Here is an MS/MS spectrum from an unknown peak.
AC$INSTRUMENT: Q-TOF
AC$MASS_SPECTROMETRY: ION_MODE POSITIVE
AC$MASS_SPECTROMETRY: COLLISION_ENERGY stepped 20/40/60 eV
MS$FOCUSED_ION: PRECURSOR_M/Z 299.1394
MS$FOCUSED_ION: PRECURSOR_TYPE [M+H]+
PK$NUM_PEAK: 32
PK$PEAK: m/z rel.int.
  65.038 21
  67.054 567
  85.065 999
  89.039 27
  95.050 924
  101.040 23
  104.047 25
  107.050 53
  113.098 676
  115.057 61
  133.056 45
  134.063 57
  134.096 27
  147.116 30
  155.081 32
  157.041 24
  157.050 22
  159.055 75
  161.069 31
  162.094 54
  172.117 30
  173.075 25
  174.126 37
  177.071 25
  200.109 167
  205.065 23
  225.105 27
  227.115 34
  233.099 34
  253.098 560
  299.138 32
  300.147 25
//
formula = C17H18N2O3
smiles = CCOC1(c2nc(-c3cc4ccccc4o3)no2)CCCC1
name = 3-(1-benzofuran-2-yl)-5-(1-ethoxycyclopentyl)-1,2,4-oxadiazole
